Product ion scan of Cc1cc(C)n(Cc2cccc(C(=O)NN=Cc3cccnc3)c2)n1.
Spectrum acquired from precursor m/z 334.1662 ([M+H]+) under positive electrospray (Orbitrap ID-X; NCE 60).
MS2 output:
90.0461 577 "C7H6+" / 91.0539 224 "C7H7+" / 106.0648 260 "C7H8N+" / 118.0411 999 / 119.0489 245 "C8H7O+" / 134.0598 314 "C8H8NO+" / 167.0730 195 "C12H9N+" / 168.0809 248 "C12H10N+"
